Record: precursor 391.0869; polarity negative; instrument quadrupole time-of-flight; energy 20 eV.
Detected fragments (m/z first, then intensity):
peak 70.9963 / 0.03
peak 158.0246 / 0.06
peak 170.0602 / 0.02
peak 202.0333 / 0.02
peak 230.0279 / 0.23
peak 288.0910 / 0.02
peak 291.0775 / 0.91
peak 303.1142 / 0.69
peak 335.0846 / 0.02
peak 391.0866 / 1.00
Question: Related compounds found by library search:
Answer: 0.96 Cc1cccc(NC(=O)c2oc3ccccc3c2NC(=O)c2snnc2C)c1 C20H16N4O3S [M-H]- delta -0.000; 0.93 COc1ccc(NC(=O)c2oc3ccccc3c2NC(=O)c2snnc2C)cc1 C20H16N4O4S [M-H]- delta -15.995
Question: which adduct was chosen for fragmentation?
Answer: [M-H]-
Question: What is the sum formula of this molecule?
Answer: C20H16N4O3S
Question: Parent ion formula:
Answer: C20H15N4O3S-
Question: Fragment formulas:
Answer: 291.0775 C17H11N2O3-, 158.0246 C9H4NO2-
Question: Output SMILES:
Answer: Cc1ccc(NC(=O)c2oc3ccccc3c2NC(=O)c2snnc2C)cc1
